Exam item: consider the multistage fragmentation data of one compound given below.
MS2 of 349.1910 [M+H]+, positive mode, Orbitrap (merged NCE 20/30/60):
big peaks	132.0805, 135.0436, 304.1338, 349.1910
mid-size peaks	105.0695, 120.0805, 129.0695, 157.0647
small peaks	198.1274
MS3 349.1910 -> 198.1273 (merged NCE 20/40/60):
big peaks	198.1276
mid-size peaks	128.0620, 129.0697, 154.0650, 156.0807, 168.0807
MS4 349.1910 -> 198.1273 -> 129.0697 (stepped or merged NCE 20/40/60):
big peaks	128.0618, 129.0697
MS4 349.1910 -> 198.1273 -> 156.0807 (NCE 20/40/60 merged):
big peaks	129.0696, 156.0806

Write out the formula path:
C22H25N2O2+ -(C8H9NO2)-> C14H16N+ -(C3H6)-> C11H10N+
1. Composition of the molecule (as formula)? C22H24N2O2
2. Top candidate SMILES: CCCn1cc2c3c(cccc31)CN(C(=O)c1ccc(OC)cc1)CC2
